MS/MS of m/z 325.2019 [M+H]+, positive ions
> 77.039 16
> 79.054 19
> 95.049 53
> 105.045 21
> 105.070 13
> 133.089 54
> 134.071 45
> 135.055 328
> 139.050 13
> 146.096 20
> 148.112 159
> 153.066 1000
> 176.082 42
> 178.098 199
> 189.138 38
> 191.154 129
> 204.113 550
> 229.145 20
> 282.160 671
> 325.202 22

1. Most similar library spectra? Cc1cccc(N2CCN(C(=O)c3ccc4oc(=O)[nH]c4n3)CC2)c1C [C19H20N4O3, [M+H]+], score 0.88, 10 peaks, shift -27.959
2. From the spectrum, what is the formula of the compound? C19H24N4O
3. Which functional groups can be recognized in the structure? amide; aniline nitrogen; benzene ring; piperazine; pyrazole
4. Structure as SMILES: Cc1cccc(N2CCN(C(=O)c3cc(C4CC4)[nH]n3)CC2)c1C
5. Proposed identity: 1-(3-CYCLOPROPYL-1H-PYRAZOLE-5-CARBONYL)-4-(2,3-DIMETHYLPHENYL)PIPERAZINE
6. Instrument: Orbitrap ID-X
7. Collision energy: NCE 45%
